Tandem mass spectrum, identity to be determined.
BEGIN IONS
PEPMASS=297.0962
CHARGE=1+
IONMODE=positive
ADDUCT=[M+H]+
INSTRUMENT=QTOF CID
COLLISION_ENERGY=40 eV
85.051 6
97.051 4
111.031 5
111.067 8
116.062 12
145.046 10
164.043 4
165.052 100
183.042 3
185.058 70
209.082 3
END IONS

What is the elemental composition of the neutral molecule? C13H11F3N4O. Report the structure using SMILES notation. O=C(Nc1nnc[nH]1)C1(c2cccc(C(F)(F)F)c2)CC1.
